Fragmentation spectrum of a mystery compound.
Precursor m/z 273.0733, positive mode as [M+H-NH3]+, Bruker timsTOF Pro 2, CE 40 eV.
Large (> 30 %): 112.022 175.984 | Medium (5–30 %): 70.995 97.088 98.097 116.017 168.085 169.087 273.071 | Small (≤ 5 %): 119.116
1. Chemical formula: C11H19N3O2S2
2. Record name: 1-{1-[(2,4-dimethyl-1,3-thiazol-5-yl)sulfonyl]piperidin-4-yl}methanamine
3. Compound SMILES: Cc1nc(C)c(S(=O)(=O)N2CCC(CN)CC2)s1
